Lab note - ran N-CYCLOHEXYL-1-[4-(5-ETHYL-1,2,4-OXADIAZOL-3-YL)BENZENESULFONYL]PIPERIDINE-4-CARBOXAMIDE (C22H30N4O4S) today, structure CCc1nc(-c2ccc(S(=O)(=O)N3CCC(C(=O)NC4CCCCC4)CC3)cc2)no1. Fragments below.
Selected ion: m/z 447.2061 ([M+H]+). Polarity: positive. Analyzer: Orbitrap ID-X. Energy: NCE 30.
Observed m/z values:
82.065 4
83.085 3
91.054 3
100.112 39
201.076 2
237.033 16
266.059 61
320.106 100
348.101 45
447.205 9
